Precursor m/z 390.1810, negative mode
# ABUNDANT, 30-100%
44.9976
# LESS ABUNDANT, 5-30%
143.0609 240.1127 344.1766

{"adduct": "[M+HCOO]-", "formula": "C22H23N3O", "smiles": "c1cnccc1-c1cc(C(=O)NCC2CC2)n(Cc2ccccc2C)c1", "name": "N-(CYCLOPROPYLMETHYL)-1-[(2-METHYLPHENYL)METHYL]-4-(PYRIDIN-4-YL)-1H-PYRROLE-2-CARBOXAMIDE", "instrument": "Orbitrap ID-X", "collision_energy": "NCE 15/20/60 merged"}
